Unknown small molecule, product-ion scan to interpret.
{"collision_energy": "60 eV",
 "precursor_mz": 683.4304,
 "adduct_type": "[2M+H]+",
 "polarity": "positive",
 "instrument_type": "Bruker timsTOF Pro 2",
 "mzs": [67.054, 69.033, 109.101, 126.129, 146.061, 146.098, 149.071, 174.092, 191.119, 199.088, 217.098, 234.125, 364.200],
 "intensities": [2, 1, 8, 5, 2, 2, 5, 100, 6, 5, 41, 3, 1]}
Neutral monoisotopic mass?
341.2103
Give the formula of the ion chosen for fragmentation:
C40H55N6O4+
Assign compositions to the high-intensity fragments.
217.098 C12H13N2O2+; 199.088 C12H11N2O+; 191.119 C11H15N2O+; 174.092 C11H12NO+; 109.101 C8H13+
Formula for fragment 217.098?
C12H13N2O2+
Write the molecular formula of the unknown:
C20H27N3O2
Double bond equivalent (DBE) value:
9
Which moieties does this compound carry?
amide; urea; benzene ring
Annotation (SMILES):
O=C(NCCC1=CCCCC1)NCc1cccc(NC(=O)C2CC2)c1
